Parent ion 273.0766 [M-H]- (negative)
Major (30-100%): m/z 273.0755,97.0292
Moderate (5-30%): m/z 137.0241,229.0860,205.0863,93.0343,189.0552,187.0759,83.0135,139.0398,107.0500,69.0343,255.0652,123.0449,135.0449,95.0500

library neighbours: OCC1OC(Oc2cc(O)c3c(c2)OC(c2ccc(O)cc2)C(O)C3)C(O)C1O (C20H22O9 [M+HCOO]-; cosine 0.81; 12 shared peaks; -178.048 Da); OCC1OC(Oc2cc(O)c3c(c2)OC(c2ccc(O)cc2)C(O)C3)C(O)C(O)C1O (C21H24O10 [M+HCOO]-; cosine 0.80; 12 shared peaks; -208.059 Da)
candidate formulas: C15H14O5 (-0.9 ppm), C7H16ClFN4O4 (-1.9 ppm), C16H15FOS (+4.1 ppm); 18 CHNOPSFCl formulas within 5 ppm
formula: C15H14O5
precursor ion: C15H13O5-
fragments: 229.0860 C14H13O3-; 205.0863 C12H13O3-; 187.0759 C12H11O2-; 139.0398 C7H7O3-; 137.0241 C7H5O3-; 107.0500 C7H7O-; 97.0292 C5H5O2-; 93.0343 C6H5O-
name: (+)-Afzelechin
smiles: Oc1ccc(C2Oc3cc(O)cc(O)c3CC2O)cc1
reported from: Prunus persica, Cassia fistula, Camellia sinensis, among others
instrument: Orbitrap ID-X
collision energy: NCE 20/30/60 merged
